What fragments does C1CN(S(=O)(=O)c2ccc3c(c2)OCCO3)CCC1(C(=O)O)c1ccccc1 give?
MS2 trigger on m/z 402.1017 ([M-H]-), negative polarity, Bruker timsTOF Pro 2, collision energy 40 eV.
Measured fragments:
199.008 1.000 C8H7O4S-
135.045 0.322 C8H7O2-
214.018 0.199 C8H8NO4S-
358.112 0.102 C19H20NO4S-
224.075 0.060 C11H14NO2S-
63.962 0.031 O2S-
64.971 0.031 HO2S-
122.024 0.023
